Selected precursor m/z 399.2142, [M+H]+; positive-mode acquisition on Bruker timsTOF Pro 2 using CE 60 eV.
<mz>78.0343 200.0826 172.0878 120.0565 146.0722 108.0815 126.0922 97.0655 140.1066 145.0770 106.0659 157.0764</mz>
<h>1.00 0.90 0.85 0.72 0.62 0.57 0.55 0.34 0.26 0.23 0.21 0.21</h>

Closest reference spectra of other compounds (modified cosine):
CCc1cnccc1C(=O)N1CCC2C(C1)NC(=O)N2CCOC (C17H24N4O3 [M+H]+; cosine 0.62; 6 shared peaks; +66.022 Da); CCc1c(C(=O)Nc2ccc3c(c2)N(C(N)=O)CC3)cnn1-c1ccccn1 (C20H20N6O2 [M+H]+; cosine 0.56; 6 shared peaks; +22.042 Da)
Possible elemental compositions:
C20H26N6O3 (+0.7 ppm), C15H29F3N6OS (-1.6 ppm), C15H35ClN6S2 (+4.0 ppm), C22H35ClO2S (+5.8 ppm), C13H31FN8OS2 (+5.8 ppm); 79 CHNOPSFCl formulas within 10 ppm
Formula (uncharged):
C20H26N6O3
What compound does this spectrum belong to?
2-[5-(4-methoxy-1-{1-[3-(propan-2-yl)-1,2,4-oxadiazol-5-yl]ethyl}piperidin-4-yl)-1,2,4-oxadiazol-3-yl]pyridine
SMILES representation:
COC1(c2nc(-c3ccccn3)no2)CCN(C(C)c2nc(C(C)C)no2)CC1
